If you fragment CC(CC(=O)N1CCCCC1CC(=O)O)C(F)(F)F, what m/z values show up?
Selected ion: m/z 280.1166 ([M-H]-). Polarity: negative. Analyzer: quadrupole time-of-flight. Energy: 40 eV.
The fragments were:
# BIG PEAKS (over 30%)
142.0874 [C7H12NO2-]
# MID-SIZE PEAKS (5 to 30%)
91.0374 [C4H5F2-]; 93.0227; 176.1078 [C11H14NO-]; 113.0288 [C5H4FNO-]
# SMALL PEAKS (up to 5%)
196.1140 [C11H15FNO-]
Ion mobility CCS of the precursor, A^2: 162.7
